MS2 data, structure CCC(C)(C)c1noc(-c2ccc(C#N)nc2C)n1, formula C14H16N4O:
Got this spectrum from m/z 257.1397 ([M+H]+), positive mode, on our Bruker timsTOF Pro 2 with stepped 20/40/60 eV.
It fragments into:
30-100% | 187.0629 145.0407 117.0457
5-30% | 90.0345 257.1406 118.0388 170.0361
0-5% | 142.0412
CCS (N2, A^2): 169.1
